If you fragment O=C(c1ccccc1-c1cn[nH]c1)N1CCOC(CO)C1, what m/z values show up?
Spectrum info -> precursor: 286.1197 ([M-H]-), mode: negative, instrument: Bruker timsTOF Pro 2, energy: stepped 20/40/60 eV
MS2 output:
116.051, int 60 [C8H6N-]
143.062, int 23 [C9H7N2-]
169.041, int 25 [C10H5N2O-]
187.049, int 19
187.058, int 5
286.119, int 100 [C15H16N3O3-]
